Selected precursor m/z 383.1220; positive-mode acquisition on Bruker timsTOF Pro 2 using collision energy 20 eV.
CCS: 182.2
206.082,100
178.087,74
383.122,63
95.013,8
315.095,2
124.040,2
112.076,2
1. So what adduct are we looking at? [M+H]+
2. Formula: C18H17F3N2O4
3. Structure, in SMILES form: O=C(Nc1ccccc1OC(F)(F)F)C1CCN(C(=O)c2ccco2)CC1
4. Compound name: 1-(furan-2-carbonyl)-N-[2-(trifluoromethoxy)phenyl]piperidine-4-carboxamide
